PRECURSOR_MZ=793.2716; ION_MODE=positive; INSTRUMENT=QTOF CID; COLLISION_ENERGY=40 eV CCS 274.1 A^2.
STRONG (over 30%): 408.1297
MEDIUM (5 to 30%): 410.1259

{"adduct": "[2M+Na]+", "formula": "C17H24ClN3O5"}
